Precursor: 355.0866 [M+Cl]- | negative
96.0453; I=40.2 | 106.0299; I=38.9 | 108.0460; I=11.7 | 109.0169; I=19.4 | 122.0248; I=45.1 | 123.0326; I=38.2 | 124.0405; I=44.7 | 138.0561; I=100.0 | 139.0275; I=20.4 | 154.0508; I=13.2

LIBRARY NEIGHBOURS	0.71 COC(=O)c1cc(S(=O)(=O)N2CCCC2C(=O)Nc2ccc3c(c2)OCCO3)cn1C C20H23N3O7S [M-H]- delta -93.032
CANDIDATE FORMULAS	C16H17FN2O4 (-0.1 ppm), C10H18FN6O3P (+3.1 ppm), C13H18F2N2O5 (-3.7 ppm), C11H21ClN6OS (-4.4 ppm); 28 CHNOPSFCl formulas within 5 ppm
FORMULA	C16H17FN2O4
FRAGMENTS	154.0508 C7H8NO3-, 138.0561 C7H8NO2-, 124.0405 C6H6NO2-, 122.0248 C6H4NO2-, 108.0460 C6H6NO-, 106.0299 C6H4NO-, 96.0453 C5H6NO-
SMILES	COc1cn(CC(=O)NCc2ccc(F)cc2)c(CO)cc1=O
INSTRUMENT	Orbitrap ID-X
COLLISION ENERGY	60% (normalized)
